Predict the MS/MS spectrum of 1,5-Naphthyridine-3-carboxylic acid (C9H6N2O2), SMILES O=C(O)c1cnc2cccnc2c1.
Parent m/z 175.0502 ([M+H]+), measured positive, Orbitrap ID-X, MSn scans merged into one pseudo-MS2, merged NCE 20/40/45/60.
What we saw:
175.0503(1000)
129.0446(326)
131.0602(297)
147.0551(174)
104.0493(130)
76.0181(85)
96.0442(65)
75.0228(57)
102.0337(57)
51.0229(50)
95.0490(47)
103.0290(35)
65.0385(34)
120.0443(31)
119.0603(29)
92.0493(29)
121.0395(27)
77.0384(26)
78.0336(21)
